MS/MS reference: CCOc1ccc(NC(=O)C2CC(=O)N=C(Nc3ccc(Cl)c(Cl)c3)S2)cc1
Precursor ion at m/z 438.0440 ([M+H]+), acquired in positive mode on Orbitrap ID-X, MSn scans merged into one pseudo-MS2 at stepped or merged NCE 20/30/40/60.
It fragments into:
strong (>30%): 58.995 86.990 162.055 218.081 220.970 300.960
medium (5-30%): 59.990 65.038 108.044 127.018 148.039 161.987 190.050 203.944 272.965 438.044
